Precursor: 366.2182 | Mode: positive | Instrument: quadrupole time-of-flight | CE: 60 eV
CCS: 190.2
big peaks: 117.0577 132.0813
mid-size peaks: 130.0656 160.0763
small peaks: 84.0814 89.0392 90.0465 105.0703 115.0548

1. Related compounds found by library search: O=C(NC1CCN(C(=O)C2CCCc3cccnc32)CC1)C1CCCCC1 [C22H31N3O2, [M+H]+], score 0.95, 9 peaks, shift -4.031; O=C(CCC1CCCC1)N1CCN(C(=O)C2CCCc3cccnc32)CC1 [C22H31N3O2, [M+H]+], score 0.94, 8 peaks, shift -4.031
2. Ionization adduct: [M+H]+
3. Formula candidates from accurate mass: C9H26F3N9O3 (-0.4 ppm), C14H29ClFN7O (+0.8 ppm), C22H27N3O2 (+1.6 ppm), C15H24FN9O (+5.9 ppm), C11H27N9O5 (-7.1 ppm); 35 CHNOPSFCl formulas within 10 ppm
4. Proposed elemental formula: C22H27N3O2
5. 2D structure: COc1cccc(NC2CCN(C(=O)C3CCCc4cccnc43)CC2)c1
6. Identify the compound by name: N-(3-methoxyphenyl)-1-(5,6,7,8-tetrahydroquinoline-8-carbonyl)piperidin-4-amine
